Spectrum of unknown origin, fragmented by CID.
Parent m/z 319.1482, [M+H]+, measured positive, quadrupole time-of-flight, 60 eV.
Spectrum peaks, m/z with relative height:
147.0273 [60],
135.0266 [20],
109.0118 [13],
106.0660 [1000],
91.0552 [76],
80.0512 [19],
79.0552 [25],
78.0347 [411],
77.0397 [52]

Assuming [M+H]+, subtracting the adduct gives 319.1482 - 1.0073 = 318.1409 Da for the neutral.
Of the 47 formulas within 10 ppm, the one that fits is C17H22N2O2S (+2.3 ppm, RDBE 8).
Reading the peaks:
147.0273 C9H7S+, loss of C8H16N2O2
106.0660 C7H8N+, loss of C10H15NO2S
91.0552 C7H7+, loss of C10H16N2O2S; benzyl/tropylium
78.0347 C5H4N+, loss of C12H19NO2S
77.0397 C6H5+, loss of C11H18N2O2S; phenyl
The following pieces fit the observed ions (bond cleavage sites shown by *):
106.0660 *C(C)c1ccccn1
78.0347 *c1ccccn1
77.0397 *c1ccccc1*
The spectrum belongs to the C17H22N2O2S compound CC(C)c1ccccc1S(=O)(=O)N(C)C(C)c1ccccn1.
